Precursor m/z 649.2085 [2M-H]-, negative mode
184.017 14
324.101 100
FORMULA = C16H20ClNO4
PRECURSOR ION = C32H39Cl2N2O8-
SMILES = COc1cc(C(=O)NCC2(C(=O)O)CCCCC2)ccc1Cl
NAME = 1-{[(4-chloro-3-methoxyphenyl)formamido]methyl}cyclohexane-1-carboxylic acid
INSTRUMENT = Bruker timsTOF Pro 2
COLLISION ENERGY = stepped 20/40/60 eV
CCS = 246.6
